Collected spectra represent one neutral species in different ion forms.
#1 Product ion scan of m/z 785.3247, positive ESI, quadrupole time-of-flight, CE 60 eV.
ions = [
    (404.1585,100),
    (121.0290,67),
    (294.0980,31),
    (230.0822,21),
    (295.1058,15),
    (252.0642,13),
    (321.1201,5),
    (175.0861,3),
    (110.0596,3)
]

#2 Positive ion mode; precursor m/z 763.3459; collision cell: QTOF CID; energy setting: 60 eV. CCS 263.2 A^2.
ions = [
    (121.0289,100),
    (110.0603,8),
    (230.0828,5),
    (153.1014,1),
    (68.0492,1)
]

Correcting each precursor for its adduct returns 381.1677 from 785.3247 as [2M+Na]+, 381.1693 from 763.3459 as [2M+H]+.
Which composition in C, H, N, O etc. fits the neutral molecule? C21H23N3O4. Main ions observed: from the [2M+H]+ precursor, 230.0828 C13H12NO3+; 121.0289 C7H5O2+; 110.0603 C6H8NO+. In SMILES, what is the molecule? Cc1cc(C2CCCN2C(=O)c2ccc(OCc3c(C)noc3C)cc2)no1. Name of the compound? 3-(1-{4-[(3,5-dimethyl-1,2-oxazol-4-yl)methoxy]benzoyl}pyrrolidin-2-yl)-5-methyl-1,2-oxazole.
